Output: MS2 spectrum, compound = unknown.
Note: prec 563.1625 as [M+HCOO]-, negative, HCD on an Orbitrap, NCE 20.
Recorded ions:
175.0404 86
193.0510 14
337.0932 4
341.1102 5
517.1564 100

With [M+HCOO]- as the ion type, we get M = 563.1625 - 44.9982 = 518.1643.
Candidates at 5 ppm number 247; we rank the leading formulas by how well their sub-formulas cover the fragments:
C23H34O9S2 -0.2 ppm, 100%
C18H27ClN8O8 +0.5 ppm, 100%
C22H30O14 +1.4 ppm, 100%
Parsimony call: C22H30O14 (+1.4 ppm, RDBE 8) beats C23H34O9S2, which covers the fragments equally but needs more heteroatom kinds.
Formulas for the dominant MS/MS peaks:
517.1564 C22H29O14-, loss of formic acid from the adduct (CH2O2)
341.1102 C12H21O11-, loss of C11H10O5
337.0932 C16H17O8-, loss of C7H14O8
193.0510 C10H9O4-, loss of C13H22O12
175.0404 C10H7O3-, loss of C13H24O13
Structure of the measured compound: Sibiricose A5, C22H30O14, C(=O)(C=Cc1ccc(O)c(OC)c1)OC1C(O)C(CO)OC1(CO)OC1OC(CO)C(O)C(O)C1O.
